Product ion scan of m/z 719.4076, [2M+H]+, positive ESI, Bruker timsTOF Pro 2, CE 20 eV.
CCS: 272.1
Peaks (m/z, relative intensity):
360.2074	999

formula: C23H25N3O
fragments: 360.2074 C23H26N3O+
